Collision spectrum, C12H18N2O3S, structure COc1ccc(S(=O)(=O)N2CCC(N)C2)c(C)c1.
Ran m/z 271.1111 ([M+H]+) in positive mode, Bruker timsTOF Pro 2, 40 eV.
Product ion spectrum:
77.039;13 = C6H5+
78.047;5 = C6H6+
91.055;41 = C7H7+
106.042;6 = C7H6O+
121.065;100 = C8H9O+
137.060;17
149.039;3
185.027;2 = C8H9O3S+
Collision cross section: 162.9
